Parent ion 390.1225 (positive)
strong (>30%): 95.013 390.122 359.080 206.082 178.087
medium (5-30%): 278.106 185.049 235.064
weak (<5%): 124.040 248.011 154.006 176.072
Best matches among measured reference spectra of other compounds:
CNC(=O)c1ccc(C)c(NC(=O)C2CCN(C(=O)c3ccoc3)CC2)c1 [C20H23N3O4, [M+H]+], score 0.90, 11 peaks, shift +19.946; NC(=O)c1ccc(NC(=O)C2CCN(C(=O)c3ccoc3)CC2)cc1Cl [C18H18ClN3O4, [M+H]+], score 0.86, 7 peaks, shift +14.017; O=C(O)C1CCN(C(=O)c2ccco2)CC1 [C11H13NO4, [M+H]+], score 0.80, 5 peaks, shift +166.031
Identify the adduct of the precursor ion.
[M+H]+
Empirical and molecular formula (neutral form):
C19H20ClN3O4
Tentative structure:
CNC(=O)c1cc(NC(=O)C2CCN(C(=O)c3ccoc3)CC2)ccc1Cl
Instrument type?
Bruker timsTOF Pro 2
Which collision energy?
stepped 20/40/60 eV
Collision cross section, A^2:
180.7
